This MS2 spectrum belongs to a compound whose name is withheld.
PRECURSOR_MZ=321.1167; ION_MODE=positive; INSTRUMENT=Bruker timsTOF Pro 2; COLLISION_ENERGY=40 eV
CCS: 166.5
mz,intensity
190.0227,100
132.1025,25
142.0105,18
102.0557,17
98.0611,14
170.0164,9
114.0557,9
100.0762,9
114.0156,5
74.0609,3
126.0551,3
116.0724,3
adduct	[M+H]+
neutral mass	320.1096
precursor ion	C12H16F3N4O3+
fragments	190.0227 C6H3F3N3O+, 170.0164 C6H2F2N3O+, 132.1025 C6H14NO2+, 102.0557 C4H8NO2+, 98.0611 C5H8NO+
diagnostic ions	100.0762 = methylene-morpholinium
formula	C12H15F3N4O3
rdbe	6
groups	methoxy, urea, morpholine, trifluoromethyl
smiles	COCC1CN(C(=O)Nc2ccc(C(F)(F)F)nn2)CCO1
name	2-(methoxymethyl)-N-[6-(trifluoromethyl)pyridazin-3-yl]morpholine-4-carboxamide
